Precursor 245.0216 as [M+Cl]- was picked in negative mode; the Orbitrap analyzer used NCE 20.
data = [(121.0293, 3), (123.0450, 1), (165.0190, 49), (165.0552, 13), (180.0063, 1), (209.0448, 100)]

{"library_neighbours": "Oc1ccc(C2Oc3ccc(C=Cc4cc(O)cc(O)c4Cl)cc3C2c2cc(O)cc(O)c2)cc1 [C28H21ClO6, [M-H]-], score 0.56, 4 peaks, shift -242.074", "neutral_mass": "210.0528", "formula": "C10H10O5", "fragments": "209.0448 C10H9O5-, 165.0552 C9H9O3-, 165.0190 C8H5O4-", "neutral_losses": "ClH (hydrogen chloride) to 209.0448", "smiles": "c1cc(O)c2c(c1O)C(O)C(C)OC2=O", "reported_from": "Paraconiothyrium sporulosum"}
